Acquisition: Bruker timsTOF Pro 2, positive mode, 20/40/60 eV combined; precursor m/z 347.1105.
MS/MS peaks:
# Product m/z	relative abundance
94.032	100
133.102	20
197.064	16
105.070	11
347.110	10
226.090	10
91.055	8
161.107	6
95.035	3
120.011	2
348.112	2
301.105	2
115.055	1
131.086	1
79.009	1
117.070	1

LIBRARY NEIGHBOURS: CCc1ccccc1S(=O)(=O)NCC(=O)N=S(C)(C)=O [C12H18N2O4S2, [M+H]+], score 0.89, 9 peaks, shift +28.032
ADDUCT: [M+H]+
CANDIDATE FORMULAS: C17H21F3S2 (-1.3 ppm), C14H22N2O4S2 (+3.2 ppm), C13H24ClFO5S (+4.4 ppm), C12H24FO6PS (+4.9 ppm); 93 CHNOPSFCl formulas within 10 ppm
FORMULA: C14H22N2O4S2
SMILES: CC(C)(C)c1ccc(S(=O)(=O)NCC(=O)N=S(C)(C)=O)cc1
